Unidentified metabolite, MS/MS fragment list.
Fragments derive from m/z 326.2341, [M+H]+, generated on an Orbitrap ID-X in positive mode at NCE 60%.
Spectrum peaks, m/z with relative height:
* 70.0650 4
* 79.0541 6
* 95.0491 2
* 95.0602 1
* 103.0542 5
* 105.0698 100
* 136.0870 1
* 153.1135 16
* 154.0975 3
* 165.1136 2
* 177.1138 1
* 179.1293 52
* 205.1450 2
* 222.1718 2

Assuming [M+H]+, subtracting the adduct gives 326.2341 - 1.0073 = 325.2268 Da for the neutral.
For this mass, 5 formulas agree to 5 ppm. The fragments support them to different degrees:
C19H27N5 +0.5 ppm, 98%
C11H31N7O2S +2.5 ppm, 2%
C16H28FN5O -3.0 ppm, 100%
C18H31NO4 +4.7 ppm, 57%
Fragment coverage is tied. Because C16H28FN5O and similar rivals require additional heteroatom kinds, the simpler C19H27N5 is chosen (+0.5 ppm; RDBE 9).
Product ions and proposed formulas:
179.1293 C9H15N4+, loss of C10H13N
153.1135 C7H13N4+, loss of C12H15N
105.0698 C8H9+, loss of C11H19N5
103.0542 C8H7+, loss of C11H21N5
79.0541 C6H7+, loss of C13H21N5
Our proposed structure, Cc1cc(N(C)C)nc(N2CCN(C(C)c3ccccc3)CC2)n1, matches the formula C19H27N5.
